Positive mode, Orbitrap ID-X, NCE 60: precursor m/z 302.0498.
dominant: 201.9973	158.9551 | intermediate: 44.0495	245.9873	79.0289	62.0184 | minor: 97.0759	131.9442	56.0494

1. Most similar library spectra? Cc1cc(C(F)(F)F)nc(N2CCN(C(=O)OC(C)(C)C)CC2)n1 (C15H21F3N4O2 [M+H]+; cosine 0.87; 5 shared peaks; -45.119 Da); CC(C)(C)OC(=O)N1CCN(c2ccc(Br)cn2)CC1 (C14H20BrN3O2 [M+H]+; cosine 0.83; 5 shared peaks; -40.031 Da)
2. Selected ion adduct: [M+H]+
3. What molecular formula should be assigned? C11H16BrN3O2
4. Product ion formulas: 201.9973 C6H9BrN3+, 158.9551 C4H4BrN2+, 44.0495 C2H6N+
5. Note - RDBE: 5
6. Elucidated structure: CC(C)(C)OC(=O)N1CCn2cnc(Br)c2C1
